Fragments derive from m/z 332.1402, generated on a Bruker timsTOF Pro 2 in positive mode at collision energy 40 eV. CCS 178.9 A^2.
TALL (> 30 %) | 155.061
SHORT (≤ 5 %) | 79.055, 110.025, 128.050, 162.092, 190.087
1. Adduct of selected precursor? [M+H]+
2. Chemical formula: C20H17N3O2
3. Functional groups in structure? imide, nitrile, pyridine
4. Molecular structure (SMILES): N#Cc1c(CN2C(=O)C3C4C=CC(CC4)C3C2=O)cn2ccccc12
